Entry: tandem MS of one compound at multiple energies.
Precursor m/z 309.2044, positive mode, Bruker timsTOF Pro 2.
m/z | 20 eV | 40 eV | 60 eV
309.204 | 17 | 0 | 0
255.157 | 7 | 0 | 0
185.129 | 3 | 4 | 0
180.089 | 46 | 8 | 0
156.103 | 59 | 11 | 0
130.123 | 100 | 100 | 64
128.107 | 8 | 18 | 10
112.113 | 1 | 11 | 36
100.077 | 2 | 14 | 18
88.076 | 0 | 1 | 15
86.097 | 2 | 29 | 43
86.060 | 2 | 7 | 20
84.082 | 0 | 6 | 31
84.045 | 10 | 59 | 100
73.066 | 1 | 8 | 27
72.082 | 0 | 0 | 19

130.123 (C7H16NO+) is most intense at low collision energy but is overtaken by 84.045 (C4H6NO+) at high collision energy.
{"adduct": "[M+H]+", "fragments": "180.089 C7H10N5O+, 156.103 C8H14NO2+, 130.123 C7H16NO+, 128.107 C7H14NO+, 112.113 C7H14N+, 100.077 C5H10NO+, 88.076 C4H10NO+, 86.097 C5H12N+", "formula": "C14H24N6O2", "smiles": "CCC1CN(C(=O)NCc2nnnn2CC2CC2)CCCO1"}
